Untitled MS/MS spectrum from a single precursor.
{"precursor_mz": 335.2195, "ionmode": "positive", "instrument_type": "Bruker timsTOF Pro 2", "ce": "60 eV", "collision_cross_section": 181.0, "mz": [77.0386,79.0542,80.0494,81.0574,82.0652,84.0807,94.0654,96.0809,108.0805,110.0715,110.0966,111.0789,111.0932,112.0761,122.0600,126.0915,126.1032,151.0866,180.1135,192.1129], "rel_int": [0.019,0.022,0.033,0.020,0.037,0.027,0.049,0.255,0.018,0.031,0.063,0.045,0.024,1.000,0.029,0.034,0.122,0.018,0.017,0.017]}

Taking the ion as [M+H]+, the neutral mass is 335.2195 - 1.0073 = 334.2122 Da.
Elemental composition C16H26N6O2 (+1.5 ppm, RDBE 7), picked from 22 formulas within 10 ppm.
Going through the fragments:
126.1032 C6H12N3+, loss of C10H15N3O2
112.0761 C6H10NO+, loss of C10H17N5O
110.0966 C7H12N+, loss of C9H15N5O2
96.0809 C6H10N+, loss of C10H17N5O2
94.0654 C6H8N+, loss of C10H19N5O2
Structural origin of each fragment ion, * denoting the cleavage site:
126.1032 *c1nnc(C(C)C)n1C
Final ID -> Cc1noc(CC2(O)CCCN(Cc3nnc(C(C)C)n3C)C2)n1 | C16H26N6O2
